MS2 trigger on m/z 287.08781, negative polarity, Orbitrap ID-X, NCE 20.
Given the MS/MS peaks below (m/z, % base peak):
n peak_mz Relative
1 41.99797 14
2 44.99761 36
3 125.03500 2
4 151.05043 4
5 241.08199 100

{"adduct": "[M+HCOO]-", "diagnostic_ions": "41.99797 = cyanate", "formula": "C10H14N2O5", "class": "Pyrimidine 2-deoxyribonucleosides", "name": "Telbivudine", "smiles": "OCC1OC(n2cc(C)c(=O)[nH]c2=O)CC1O", "reported_from": "Streptomyces piomogenus, Homo sapiens, Fritillaria thunbergii and others"}
